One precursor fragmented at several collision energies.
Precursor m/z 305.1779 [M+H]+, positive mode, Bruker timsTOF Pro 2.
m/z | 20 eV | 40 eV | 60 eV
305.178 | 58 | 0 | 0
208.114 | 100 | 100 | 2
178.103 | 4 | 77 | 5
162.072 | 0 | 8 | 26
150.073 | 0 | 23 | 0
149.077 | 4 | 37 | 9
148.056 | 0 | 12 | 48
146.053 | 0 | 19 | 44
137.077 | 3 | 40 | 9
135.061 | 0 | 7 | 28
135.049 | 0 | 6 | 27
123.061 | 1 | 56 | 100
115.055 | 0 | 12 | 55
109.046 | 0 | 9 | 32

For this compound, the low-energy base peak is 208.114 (C12H15FNO+) and the high-energy base peak is 123.061 (C8H8F+).
{"fragments": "208.114 C12H15FNO+, 178.103 C11H13FN+, 162.072 C10H9FN+, 150.073 C9H9FN+, 149.077 C10H10F+, 148.056 C9H7FN+, 146.053 C10H7F+, 137.077 C9H10F+", "formula": "C16H21FN4O", "smiles": "CCn1nncc1CN1CCOC(c2ccc(F)c(C)c2)C1"}
